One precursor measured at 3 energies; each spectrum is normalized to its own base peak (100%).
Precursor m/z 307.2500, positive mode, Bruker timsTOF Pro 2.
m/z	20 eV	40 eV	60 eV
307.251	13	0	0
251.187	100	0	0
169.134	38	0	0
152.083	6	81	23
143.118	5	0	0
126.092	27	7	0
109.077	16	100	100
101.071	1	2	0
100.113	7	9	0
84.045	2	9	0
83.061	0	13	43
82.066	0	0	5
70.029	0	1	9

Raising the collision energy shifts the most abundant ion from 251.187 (C13H23N4O+) to 109.077 (C6H9N2+).
1. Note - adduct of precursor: [M+H]+
2. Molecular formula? C17H30N4O
3. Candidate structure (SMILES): Cc1nn(C(C)(C)C)cc1C(C)NC(=O)N(C(C)C)C1CC1
